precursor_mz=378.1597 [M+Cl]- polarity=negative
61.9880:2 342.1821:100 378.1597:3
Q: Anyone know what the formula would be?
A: C19H25N3O3
Q: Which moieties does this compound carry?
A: ester; ketone; pyrazole
Q: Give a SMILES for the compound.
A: CCOC(=O)C1=C(C)NC2=C(C(=O)CCC2)C1c1cnn(CC)c1C
Q: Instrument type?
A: Orbitrap ID-X
Q: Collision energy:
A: 15% (normalized)
